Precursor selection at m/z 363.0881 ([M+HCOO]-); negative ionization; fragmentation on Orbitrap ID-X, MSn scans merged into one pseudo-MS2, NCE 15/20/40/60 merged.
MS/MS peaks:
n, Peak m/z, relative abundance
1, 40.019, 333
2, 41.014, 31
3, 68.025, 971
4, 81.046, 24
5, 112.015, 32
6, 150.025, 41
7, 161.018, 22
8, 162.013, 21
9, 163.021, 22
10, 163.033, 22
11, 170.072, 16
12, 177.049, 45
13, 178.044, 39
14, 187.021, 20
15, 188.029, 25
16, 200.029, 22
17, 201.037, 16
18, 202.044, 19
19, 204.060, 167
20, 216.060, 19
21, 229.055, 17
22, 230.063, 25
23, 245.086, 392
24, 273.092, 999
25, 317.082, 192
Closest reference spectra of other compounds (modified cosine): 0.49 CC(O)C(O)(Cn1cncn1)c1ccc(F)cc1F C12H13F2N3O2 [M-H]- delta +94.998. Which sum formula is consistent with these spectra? C13H14N6O2S. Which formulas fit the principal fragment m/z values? 317.082 C13H13N6O2S-; 273.092 C12H13N6S-; 204.060 C10H10N3S-; 68.025 C2H2N3-; 40.019 C2H2N-. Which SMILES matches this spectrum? CCc1cc2c(NCCn3cc(C(=O)O)nn3)ncnc2s1.
